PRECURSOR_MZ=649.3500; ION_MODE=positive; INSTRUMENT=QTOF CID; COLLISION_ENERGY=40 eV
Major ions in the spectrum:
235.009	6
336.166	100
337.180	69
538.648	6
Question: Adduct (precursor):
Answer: [2M+Na]+
Question: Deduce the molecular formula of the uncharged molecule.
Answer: C18H23N3O2
Question: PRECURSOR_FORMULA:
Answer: C36H46N6NaO4+
